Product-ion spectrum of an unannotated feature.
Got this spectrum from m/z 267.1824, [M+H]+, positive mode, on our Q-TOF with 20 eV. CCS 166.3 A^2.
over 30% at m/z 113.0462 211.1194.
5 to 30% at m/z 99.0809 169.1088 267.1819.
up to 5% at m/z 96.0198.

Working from [M+H]+: M = 267.1824 - 1.0073 = 266.1751 Da.
7 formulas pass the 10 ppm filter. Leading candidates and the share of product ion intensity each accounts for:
C11H27N2O3P -3.0 ppm, 100%
C13H22N4O2 +3.2 ppm, 100%
C12H27ClN2O2 -3.7 ppm, 58%
C8H23ClN8 +6.4 ppm, 70%
C12H26O6 +8.2 ppm, 56%
Rather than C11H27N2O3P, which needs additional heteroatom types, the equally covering C13H22N4O2 is selected (+3.2 ppm, RDBE 5).
Assign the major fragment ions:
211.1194 C9H15N4O2+, loss of butene (C4H8)
169.1088 C7H13N4O+, loss of C6H10O
113.0462 C3H5N4O+, loss of C10H18O
99.0809 C6H11O+, loss of C7H12N4O
Give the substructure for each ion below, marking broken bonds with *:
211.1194 *n1cnc(C(=O)NC2(C)CCCOC2)n1
169.1088 *NC(=O)c1ncn(C(C)(C)C)n1
113.0462 *NC(=O)c1ncn(*)n1
99.0809 *C1(C)CCCOC1
Confirmed: CC1(NC(=O)c2ncn(C(C)(C)C)n2)CCCOC1 (C13H22N4O2).
